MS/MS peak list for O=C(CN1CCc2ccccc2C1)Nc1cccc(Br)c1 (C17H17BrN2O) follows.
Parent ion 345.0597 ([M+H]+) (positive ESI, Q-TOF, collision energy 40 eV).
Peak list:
m/e: 105.070 117.070 119.086 131.074 144.081 146.097 183.976
Height: 3 8 7 4 4 100 5
